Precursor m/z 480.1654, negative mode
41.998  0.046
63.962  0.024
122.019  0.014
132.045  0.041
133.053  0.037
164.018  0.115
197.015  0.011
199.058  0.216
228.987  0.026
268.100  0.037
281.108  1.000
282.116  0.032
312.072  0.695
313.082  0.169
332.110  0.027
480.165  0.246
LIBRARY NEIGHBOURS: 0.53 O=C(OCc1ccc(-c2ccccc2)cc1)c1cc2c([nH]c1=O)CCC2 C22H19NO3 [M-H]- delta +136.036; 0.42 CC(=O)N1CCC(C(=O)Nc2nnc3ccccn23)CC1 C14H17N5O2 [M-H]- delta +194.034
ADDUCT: [M-H]-
FORMULA: C27H31NO3S2
FRAGMENTS: 313.082 C14H19NO3S2-, 312.072 C14H18NO3S2-, 281.108 C14H19NO3S-, 199.058 C13H11S-, 164.018 C8H6NOS-
DIAGNOSTIC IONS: 41.998 = cyanate
GROUPS: amide, sulfonamide, thioether, benzene ring
SMILES: CCCCCCS(=O)(=O)NC(=O)c1ccc(CSCc2ccc(-c3ccccc3)cc2)cc1
INSTRUMENT: Orbitrap ID-X
COLLISION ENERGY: NCE 45%
